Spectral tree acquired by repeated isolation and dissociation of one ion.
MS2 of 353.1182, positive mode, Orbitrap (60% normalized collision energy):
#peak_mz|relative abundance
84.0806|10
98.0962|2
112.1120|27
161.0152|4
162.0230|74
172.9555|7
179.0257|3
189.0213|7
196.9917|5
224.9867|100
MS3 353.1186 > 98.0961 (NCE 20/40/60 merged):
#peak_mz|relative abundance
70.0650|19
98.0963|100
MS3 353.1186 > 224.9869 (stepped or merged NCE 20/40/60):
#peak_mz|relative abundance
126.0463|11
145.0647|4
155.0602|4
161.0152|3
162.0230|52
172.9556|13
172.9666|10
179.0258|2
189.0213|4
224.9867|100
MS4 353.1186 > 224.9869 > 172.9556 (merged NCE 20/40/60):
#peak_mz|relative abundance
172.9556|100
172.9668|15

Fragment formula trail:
C18H23Cl2N2O+ -(C12H11Cl2NO)-> C6H12N+
C18H23Cl2N2O+ -(C7H16N2)-> C11H7Cl2O+ -(C4H4)-> C7H3Cl2O+
Adduct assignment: [M+H]+. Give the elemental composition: C18H22Cl2N2O. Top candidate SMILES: CCN1CCCC1CNCc1ccc(-c2cc(Cl)ccc2Cl)o1.
